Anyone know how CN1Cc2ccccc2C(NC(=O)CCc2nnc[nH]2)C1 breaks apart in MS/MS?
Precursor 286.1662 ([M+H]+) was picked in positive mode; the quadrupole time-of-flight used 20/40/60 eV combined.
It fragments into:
BIG PEAKS (>30%): m/z 144.0815 [C10H10N+] / 146.0971 [C10H12N+] / 286.1669 [C15H20N5O+]
MID-SIZE PEAKS (5-30%): m/z 103.0548 [C8H7+] / 105.0704 [C8H9+] / 130.0658 [C9H8N+] / 131.0732 [C9H9N+]
Collision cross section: 165.1
